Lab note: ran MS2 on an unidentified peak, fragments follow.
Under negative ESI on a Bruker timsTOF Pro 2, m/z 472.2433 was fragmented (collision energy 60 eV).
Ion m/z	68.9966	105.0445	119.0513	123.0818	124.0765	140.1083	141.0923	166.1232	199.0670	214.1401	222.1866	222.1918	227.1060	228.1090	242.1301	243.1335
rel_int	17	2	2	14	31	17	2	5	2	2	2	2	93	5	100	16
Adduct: [M+HCOO]-
Formula: C22H32F3N3O2
Groups: amide, trifluoromethyl
Smiles: Cn1ccc(C(NC(=O)C2CCC(NC(=O)CC3CCCCC3)CC2)C(F)(F)F)c1
